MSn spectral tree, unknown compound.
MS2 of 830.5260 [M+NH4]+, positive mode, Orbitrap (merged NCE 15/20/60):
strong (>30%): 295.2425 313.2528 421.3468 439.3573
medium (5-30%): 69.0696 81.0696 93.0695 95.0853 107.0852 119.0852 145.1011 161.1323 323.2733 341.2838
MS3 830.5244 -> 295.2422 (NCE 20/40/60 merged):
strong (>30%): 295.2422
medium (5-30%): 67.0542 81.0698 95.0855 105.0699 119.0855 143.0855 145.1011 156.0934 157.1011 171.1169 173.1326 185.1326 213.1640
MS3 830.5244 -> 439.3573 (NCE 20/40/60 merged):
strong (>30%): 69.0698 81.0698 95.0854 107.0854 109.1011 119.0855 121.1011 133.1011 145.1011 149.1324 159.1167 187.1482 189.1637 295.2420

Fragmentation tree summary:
C43H76NO14+ -(C21H45NO14)-> C22H31+
C43H76NO14+ -(C13H29NO12)-> C30H47O2+
FORMULA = C43H72O14
NP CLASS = Terpenoids; Triterpenoids
SMILES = COC1C=C2C(CCC(OC3OC(CO)C(O)C(O)C3O)C2(C)C)C2(C)CCC3(C)C(C(C)C(O)C(C=C(C)C)OC4OC(CO)C(O)C(O)C4O)CCC3(C)C12
NAME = Karaviloside V
MAIN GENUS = Momordica
